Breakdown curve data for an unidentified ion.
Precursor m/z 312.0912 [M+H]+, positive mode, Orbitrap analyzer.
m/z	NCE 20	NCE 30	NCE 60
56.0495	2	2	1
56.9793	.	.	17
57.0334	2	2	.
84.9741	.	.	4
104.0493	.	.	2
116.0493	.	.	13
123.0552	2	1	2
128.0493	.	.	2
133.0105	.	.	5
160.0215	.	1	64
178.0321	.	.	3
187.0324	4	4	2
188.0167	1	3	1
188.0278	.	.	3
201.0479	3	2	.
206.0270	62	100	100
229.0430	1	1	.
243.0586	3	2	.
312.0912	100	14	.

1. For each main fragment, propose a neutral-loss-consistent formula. 160.0215 C9H6NS+
2. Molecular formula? C15H13N5OS
3. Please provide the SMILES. n1(C2CN(C(=O)c3csc(-c4ccccc4)n3)C2)nccn1
